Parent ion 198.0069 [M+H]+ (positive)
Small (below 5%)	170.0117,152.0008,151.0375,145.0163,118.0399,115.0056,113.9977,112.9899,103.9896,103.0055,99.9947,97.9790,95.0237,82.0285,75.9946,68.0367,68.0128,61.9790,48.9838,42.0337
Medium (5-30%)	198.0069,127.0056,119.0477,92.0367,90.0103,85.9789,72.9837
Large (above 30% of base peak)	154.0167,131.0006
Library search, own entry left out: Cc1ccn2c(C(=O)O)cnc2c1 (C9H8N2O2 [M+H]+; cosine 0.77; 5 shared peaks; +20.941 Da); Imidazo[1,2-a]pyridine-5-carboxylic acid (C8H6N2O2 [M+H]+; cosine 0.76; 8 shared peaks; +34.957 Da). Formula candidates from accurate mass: C7H4ClN3O2 (+2.1 ppm), C6H4N3O3P (+3.0 ppm), C4H5ClFN3O3 (-3.7 ppm). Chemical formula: C7H4ClN3O2. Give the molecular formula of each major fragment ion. 154.0167 C6H5ClN3+, 119.0477 C6H5N3+. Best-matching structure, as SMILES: O=C(O)c1cnc2ncc(Cl)cn12. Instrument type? Orbitrap ID-X. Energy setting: 60% (normalized).
